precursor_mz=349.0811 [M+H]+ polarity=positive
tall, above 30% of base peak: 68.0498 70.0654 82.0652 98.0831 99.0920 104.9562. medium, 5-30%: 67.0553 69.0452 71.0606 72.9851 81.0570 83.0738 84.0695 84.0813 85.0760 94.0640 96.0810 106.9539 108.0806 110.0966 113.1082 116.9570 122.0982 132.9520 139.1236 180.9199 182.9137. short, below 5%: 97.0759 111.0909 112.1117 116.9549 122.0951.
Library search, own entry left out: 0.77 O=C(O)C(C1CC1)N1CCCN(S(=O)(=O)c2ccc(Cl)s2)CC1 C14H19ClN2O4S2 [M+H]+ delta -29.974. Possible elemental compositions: C14H21ClN2O2S2 (+1.5 ppm), C13H21N2O3PS2 (+2.0 ppm), C8H13F4N6O3P (+4.4 ppm), C17H14ClF5 (+9.8 ppm); 118 CHNOPSFCl formulas within 10 ppm. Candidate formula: C14H21ClN2O2S2. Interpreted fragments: 99.0920 C5H11N2+; 82.0652 C5H8N+; 70.0654 C4H8N+. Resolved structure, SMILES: N1(S(=O)(=O)c2ccc(Cl)s2)CCCN(CC2CCC2)CC1. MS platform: Bruker timsTOF Pro 2. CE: 60 eV. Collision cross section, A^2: 175.3.
